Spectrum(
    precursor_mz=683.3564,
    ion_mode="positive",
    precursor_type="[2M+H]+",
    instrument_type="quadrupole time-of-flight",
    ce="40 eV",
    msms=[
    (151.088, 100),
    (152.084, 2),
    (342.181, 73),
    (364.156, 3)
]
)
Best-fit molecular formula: C19H23N3O3
Which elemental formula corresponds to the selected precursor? C38H47N6O6+
Structural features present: ester, lactam, benzene ring, pyrazole
Structure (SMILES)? Cc1c(C(=O)OCC2CC(=O)N(c3ccccc3)C2)cnn1C(C)C
